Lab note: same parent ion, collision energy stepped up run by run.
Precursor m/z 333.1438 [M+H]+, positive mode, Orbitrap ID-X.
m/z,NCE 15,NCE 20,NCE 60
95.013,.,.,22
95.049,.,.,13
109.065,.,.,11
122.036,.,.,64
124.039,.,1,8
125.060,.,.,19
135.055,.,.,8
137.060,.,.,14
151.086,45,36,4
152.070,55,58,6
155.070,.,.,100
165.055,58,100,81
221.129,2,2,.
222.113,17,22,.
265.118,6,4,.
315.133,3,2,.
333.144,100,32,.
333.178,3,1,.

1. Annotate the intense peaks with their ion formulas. 222.113 C12H16NO3+; 165.055 C9H9O3+; 152.070 C8H10NO2+; 151.086 C8H11N2O+; 137.060 C8H9O2+; 125.060 C7H9O2+; 122.036 C7H6O2+; 109.065 C7H9O+
2. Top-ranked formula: C17H20N2O5
3. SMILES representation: COc1cc(OC)cc(C(=O)NCCCNC(=O)c2ccco2)c1
4. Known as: N-{3-[(3,5-dimethoxybenzoyl)amino]propyl}-2-furamide
